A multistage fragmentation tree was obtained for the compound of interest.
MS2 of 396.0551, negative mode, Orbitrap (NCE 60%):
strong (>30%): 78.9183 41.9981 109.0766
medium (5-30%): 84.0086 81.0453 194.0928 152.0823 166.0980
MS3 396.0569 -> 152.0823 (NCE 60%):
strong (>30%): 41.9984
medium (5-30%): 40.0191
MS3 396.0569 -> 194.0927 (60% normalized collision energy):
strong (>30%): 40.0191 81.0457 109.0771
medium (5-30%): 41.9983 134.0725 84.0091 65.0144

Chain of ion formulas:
C16H19BrN3O4- -(C9H9BrO3)-> C7H10N3O-
C16H19BrN3O4- -(C7H7BrO2)-> C9H12N3O2-
Note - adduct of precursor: [M+HCOO]-
What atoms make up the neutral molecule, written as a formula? C15H18BrN3O2
Molecular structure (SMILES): Brc1cccc(C(O)CNC(=O)c2cc(CCC)[nH]n2)c1
